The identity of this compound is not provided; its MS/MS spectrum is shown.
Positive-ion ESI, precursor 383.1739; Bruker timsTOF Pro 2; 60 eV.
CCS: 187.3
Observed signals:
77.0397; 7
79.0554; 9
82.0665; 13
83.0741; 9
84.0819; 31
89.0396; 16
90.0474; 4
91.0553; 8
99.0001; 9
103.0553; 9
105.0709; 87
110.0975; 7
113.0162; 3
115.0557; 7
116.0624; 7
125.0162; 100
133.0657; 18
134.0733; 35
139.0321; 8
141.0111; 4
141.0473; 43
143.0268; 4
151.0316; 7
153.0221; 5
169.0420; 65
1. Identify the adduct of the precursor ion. [M+H]+
2. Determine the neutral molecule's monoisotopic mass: 382.1659
3. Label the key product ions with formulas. 169.0420 C9H10ClO+; 125.0162 C7H6Cl+; 105.0709 C8H9+
4. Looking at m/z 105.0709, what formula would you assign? C8H9+
5. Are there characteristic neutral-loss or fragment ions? 125.0162 = chlorobenzyl, 84.0819 = tetrahydropyridinium (piperidine type)
6. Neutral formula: C19H27ClN2O4
7. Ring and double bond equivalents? 7
8. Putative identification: 2-({1-[2-(2-chloro-5-methylphenoxy)propanoyl]piperidin-4-yl}(ethyl)amino)acetic acid
9. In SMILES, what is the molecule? CCN(CC(=O)O)C1CCN(C(=O)C(C)Oc2cc(C)ccc2Cl)CC1
